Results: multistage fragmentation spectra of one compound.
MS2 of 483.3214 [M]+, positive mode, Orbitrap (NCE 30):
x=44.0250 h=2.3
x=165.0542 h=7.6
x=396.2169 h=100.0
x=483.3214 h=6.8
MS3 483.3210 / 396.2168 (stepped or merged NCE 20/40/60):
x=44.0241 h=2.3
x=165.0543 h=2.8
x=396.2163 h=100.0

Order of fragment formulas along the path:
C29H43N2O4+, minus C5H13N gives C24H30NO4+
Which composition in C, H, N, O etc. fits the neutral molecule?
C29H43N2O4+
Superclass/class:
Anilides
Compound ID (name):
Otilonium
Propose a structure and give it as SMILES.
CCCCCCCCOc1ccccc1C(=O)Nc1ccc(C(=O)OCC[N+](C)(CC)CC)cc1
